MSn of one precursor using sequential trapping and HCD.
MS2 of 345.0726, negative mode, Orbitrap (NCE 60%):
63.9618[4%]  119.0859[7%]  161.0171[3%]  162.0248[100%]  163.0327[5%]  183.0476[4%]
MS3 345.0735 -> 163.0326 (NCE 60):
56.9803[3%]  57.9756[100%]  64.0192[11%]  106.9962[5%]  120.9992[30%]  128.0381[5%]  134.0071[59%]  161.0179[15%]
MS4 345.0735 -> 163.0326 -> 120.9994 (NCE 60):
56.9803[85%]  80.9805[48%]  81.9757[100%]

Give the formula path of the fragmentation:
C17H17N2O2S2- -(C9H10O2S)-> C8H7N2S- -(C2H4N)-> C6H3NS-
ADDUCT: [M-H]-
FORMULA: C17H18N2O2S2
SMILES: Cc1cc(C)c(S(=O)(=O)Nc2nc3c(C)cccc3s2)c(C)c1
